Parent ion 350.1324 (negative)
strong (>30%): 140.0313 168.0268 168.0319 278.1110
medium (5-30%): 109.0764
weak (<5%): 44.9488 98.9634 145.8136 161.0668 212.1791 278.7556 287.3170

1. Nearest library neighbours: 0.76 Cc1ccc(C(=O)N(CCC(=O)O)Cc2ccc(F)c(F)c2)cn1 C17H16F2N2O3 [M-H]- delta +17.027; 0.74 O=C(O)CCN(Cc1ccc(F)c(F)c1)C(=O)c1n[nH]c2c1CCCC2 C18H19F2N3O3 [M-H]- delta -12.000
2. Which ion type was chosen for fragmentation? [M-H]-
3. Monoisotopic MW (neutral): 351.1394
4. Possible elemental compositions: C17H19F2N3O3 (+0.7 ppm), C19H23ClFNO2 (-1.3 ppm), C12H19F6N3O2 (+4.4 ppm); 65 CHNOPSFCl formulas within 10 ppm
5. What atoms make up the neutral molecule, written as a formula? C17H19F2N3O3
6. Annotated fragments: 278.1110 C14H14F2N3O-; 168.0268 C8H4F2NO-; 140.0313 C7H4F2N-
7. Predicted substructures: carboxylic acid, amide, benzene ring, pyrazole, aryl fluoride
8. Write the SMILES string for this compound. Cc1nn(C)c(C)c1C(=O)N(CCC(=O)O)Cc1ccc(F)c(F)c1
9. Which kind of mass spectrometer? Bruker timsTOF Pro 2
10. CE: 40 eV
11. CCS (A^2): 201.6
